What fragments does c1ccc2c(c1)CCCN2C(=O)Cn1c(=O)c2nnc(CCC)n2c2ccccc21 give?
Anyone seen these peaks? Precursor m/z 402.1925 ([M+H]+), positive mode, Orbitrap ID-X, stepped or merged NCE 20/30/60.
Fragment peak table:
big peaks (> 30 %): 144.0556; 172.0506; 241.1086; 269.1037
mid-size peaks (5–30 %): 118.0651; 402.1927
small peaks (≤ 5 %): 162.0662; 185.1074; 213.1137; 229.1087
